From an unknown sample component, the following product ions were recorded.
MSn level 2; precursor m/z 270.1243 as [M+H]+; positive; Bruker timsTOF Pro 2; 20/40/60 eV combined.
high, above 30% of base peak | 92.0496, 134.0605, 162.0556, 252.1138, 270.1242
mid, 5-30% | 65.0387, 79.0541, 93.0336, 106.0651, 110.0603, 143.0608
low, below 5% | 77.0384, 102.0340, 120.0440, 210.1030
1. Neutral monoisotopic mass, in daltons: 269.1164
2. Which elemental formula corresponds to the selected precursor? C15H16N3O2+
3. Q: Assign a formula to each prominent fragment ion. 252.1138 C15H14N3O+; 162.0556 C9H8NO2+; 92.0496 C6H6N+
4. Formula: C15H15N3O2
5. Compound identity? 3-acetamido-N-(5-methylpyridin-2-yl)benzamide
6. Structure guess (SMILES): CC(=O)Nc1cccc(C(=O)Nc2ccc(C)cn2)c1
